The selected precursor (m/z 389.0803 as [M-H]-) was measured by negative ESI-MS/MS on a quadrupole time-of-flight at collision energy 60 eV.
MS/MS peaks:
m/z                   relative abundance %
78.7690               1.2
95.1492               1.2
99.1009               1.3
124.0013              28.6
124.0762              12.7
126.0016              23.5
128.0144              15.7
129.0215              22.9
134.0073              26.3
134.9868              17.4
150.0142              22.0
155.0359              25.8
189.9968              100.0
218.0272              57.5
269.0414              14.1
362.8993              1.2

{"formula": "C18H18N2O6S", "name": "2-{4-[2-(2,3-dihydro-1,4-benzodioxin-6-yl)-1,3-thiazole-4-carbonyl]morpholin-3-yl}acetic acid", "smiles": "O=C(O)CC1COCCN1C(=O)c1csc(-c2ccc3c(c2)OCCO3)n1"}
